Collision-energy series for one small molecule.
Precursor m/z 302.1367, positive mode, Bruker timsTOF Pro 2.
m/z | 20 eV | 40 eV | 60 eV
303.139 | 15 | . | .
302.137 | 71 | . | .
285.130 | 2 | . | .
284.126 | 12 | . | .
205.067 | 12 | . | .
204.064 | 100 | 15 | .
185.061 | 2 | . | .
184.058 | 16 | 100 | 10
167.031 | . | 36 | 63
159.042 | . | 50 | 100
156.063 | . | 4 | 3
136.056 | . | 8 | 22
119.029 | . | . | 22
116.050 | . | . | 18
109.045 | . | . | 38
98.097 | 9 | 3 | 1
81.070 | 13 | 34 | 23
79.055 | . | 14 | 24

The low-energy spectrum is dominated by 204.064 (C9H9F3NO+), the high-energy spectrum by 159.042 (C8H6F3+).
Q: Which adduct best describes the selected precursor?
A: [M+H]+
Q: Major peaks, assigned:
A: 284.126 C15H17F3NO+, 204.064 C9H9F3NO+, 159.042 C8H6F3+, 119.029 C8H4F+, 109.045 C7H6F+, 81.070 C6H9+, 79.055 C6H7+
Q: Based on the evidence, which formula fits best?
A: C15H18F3NO2
Q: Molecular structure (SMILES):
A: C1CC(O)CCC1NC(=O)Cc1cccc(C(F)(F)F)c1
